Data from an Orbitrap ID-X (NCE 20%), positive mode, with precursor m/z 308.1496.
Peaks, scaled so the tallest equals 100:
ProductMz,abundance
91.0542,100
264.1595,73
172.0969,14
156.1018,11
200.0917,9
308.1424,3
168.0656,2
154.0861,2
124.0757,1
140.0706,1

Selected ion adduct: [M+H]+. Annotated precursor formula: C16H22NO5+. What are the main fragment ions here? 264.1595 C15H22NO3+, 172.0969 C8H14NO3+, 91.0542 C7H7+. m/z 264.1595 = C15H22NO3+. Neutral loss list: CO2 (carbon dioxide) to 264.1595. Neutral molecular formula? C16H21NO5. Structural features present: ester, alcohol, methoxy, carbamate, benzene ring, piperidine. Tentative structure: COC(=O)C1CCC(CO)N(C(=O)OCc2ccccc2)C1. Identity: 1-benzyl 3-methyl 6-(hydroxymethyl)piperidine-1,3-dicarboxylate.
